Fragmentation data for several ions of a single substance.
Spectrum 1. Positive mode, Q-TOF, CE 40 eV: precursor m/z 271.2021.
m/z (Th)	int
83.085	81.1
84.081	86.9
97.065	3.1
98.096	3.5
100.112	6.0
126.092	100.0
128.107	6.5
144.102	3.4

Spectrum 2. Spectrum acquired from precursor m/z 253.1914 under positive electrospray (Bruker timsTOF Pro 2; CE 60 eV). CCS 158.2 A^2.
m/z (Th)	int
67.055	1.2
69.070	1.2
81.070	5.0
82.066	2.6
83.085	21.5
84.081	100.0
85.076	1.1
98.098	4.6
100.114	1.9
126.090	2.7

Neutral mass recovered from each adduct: 270.1948 from 271.2021 as [M+H]+, 270.1947 from 253.1914 as [M+H-H2O]+.
formula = C14H26N2O3
fragments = from the [M+H]+ precursor, 128.107 C7H14NO+, 126.092 C7H12NO+, 100.112 C6H14N+, 84.081 C5H10N+, 83.085 C6H11+
smiles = CCC(CC)(CNC(=O)N1CCCC1(C)C)C(=O)O
name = 2-{[(2,2-dimethylpyrrolidine-1-carbonyl)amino]methyl}-2-ethylbutanoic acid
